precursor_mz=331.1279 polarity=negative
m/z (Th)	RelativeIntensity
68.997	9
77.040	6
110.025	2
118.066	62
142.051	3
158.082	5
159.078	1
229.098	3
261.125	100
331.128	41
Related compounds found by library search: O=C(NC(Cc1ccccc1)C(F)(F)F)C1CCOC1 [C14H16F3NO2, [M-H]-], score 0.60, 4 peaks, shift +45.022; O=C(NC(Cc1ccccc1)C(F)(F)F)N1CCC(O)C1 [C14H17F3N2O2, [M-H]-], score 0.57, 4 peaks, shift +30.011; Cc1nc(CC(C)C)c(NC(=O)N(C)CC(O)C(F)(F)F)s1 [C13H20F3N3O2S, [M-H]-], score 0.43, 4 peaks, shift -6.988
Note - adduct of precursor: [M-H]-
Exact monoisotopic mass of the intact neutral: 332.1348
Formulas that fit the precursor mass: C15H19F3N2O3 (+1.2 ppm), C21H20N2S (+1.4 ppm), C12H24Cl2F2N4 (+1.7 ppm); 61 CHNOPSFCl formulas within 10 ppm
Which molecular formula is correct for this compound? C15H19F3N2O3
What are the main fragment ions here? 261.125 C14H17N2O3-, 118.066 C8H8N-, 68.997 CF3-
Enter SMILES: COC1COCC1NC(=O)NC(C)(c1ccccc1)C(F)(F)F
Instrument: Bruker timsTOF Pro 2
CE: 20/40/60 eV combined
Collision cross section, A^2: 171.4
